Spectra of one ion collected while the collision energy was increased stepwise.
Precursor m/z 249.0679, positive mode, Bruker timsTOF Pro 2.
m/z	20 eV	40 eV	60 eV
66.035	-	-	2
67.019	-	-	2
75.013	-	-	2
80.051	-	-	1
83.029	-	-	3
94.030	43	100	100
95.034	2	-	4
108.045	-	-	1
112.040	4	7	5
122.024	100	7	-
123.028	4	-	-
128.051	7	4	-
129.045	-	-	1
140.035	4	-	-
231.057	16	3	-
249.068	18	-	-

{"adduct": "[M+H]+", "fragments": "231.057 C12H8FN2O2+", "formula": "C12H9FN2O3", "name": "N-(2-fluoro-3-hydroxyphenyl)-3-hydroxypyridine-2-carboxamide", "smiles": "O=C(Nc1cccc(O)c1F)c1ncccc1O"}
